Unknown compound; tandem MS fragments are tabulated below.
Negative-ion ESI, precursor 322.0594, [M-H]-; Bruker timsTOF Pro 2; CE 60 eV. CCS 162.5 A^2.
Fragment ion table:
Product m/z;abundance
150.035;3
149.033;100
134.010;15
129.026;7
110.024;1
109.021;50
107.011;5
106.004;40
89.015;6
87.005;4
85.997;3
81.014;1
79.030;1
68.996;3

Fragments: 149.033 C5H4F3N2-; 109.021 C5H2FN2-
Formula: C10H12F3N5O2S
Smiles: c1(NS(=O)(=O)c2cn(C)nc2C(F)(F)F)c(C)n[nH]c1C
